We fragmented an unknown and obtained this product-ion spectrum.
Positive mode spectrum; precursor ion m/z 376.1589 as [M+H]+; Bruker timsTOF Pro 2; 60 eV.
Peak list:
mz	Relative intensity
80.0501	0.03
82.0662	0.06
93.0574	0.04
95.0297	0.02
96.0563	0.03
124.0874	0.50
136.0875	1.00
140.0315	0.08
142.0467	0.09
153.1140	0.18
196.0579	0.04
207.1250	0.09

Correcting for [M+H]+, the parent compound comes out at 376.1589 - 1.0073 = 375.1516 Da.
Taking C18H19F2N5O2 from the 83 candidates at 10 ppm (+2.5 ppm error, RDBE 11).
Product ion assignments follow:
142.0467 C7H6F2N+, loss of C11H14N4O2
140.0315 C7H4F2N+, loss of C11H16N4O2
136.0875 C7H10N3+, loss of C11H10F2N2O2
124.0874 C6H10N3+, loss of C12H10F2N2O2
82.0662 C5H8N+, loss of C13H12F2N4O2
Rough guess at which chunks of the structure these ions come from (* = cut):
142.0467 *CN(*)c1ccc(F)cc1F
140.0315 *CN(*)c1ccc(F)cc1F
136.0875 *Cc1nnc2n1CCCC2
124.0874 *c1nnc2n1CCCC2
In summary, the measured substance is O=C(NCc1nnc2n1CCCC2)C1CC(=O)N(c2ccc(F)cc2F)C1, of composition C18H19F2N5O2.
